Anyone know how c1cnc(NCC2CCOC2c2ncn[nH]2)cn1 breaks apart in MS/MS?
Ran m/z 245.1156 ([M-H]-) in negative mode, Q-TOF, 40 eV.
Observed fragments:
94.040	100
108.055	32
138.066	5
109.054	4
